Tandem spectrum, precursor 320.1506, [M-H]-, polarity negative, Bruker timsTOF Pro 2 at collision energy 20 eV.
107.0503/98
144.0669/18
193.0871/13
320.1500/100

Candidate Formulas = C17H23NO5 (+0.8 ppm), C14H24FNO6 (-2.8 ppm), C18H19N5O (-3.4 ppm), C8H22F3N7OS (+6.3 ppm), C15H22F3NO3 (+8.4 ppm); 28 CHNOPSFCl formulas within 10 ppm
Formula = C17H23NO5
Precursor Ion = C17H22NO5-
Fragments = 144.0669 C6H10NO3-, 107.0503 C7H7O-
Name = 2-{4-[4-(3-methylphenoxy)butanoyl]morpholin-2-yl}acetic acid
Smiles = C1(CC(=O)O)CN(C(=O)CCCOc2cccc(C)c2)CCO1
